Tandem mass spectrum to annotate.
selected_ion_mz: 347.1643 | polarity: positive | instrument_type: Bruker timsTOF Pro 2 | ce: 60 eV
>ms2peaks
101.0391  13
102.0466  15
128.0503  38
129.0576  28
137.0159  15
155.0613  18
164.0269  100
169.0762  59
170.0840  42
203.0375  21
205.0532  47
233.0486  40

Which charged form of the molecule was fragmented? [M+H]+. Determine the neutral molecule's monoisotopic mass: 346.1560. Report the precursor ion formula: C18H24ClN4O+. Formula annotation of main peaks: 233.0486 C12H10ClN2O+; 205.0532 C11H10ClN2+; 170.0840 C11H10N2+; 169.0762 C11H9N2+; 128.0503 C9H6N+. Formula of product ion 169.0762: C11H9N2+. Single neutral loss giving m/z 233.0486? C6H14N2. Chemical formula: C18H23ClN4O. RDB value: 9. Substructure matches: amide; secondary amine; benzene ring; pyrrolidine; pyrazole; aryl chloride. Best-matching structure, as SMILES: N(C)CC1CCN(C(=O)c2ccc(-n3nc(C)c(Cl)c3C)cc2)C1.
